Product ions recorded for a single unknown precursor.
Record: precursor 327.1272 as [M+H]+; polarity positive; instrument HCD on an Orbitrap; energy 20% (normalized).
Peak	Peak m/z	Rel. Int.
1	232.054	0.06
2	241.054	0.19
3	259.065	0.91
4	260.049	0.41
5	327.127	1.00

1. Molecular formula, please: C17H18N4OS
2. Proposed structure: Cc1cc(C(=O)NC2CCCC2)nc2cc(-c3cccs3)nn12
3. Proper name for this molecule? N-CYCLOPENTYL-7-METHYL-2-(THIOPHEN-2-YL)PYRAZOLO[1,5-A]PYRIMIDINE-5-CARBOXAMIDE
